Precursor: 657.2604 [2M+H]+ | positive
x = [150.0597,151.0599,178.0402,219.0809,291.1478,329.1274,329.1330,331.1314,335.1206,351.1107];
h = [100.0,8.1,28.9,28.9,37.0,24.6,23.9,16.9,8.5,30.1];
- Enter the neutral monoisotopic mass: 328.1257
- Formula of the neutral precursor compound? C15H21FN2O3S
- Label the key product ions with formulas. 329.1330 C15H22FN2O3S+; 150.0597 C5H12NO2S+
- double_bond_equivalents: 6
- What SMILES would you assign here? Cc1ccc(C(C)NC(=O)N2CCC(S(C)(=O)=O)C2)cc1F
- MS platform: Bruker timsTOF Pro 2
- Collision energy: 40 eV
- Collision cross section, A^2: 234.1
